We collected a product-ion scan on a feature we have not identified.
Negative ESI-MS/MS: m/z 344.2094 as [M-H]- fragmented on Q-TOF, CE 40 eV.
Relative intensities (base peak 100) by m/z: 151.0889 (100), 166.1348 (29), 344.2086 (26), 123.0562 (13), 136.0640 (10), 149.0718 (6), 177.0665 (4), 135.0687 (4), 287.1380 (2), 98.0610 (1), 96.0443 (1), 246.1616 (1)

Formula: C18H27N5O2
What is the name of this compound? N-[3-(2,2-dimethylpropyl)-1-methyl-1H-pyrazol-5-yl]-5,6-diethyl-3-oxo-2,3-dihydropyridazine-4-carboxamide
Please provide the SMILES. Cn1nc(CC(C)(C)C)cc1NC(=O)c1c(CC)c(CC)n[nH]c1=O
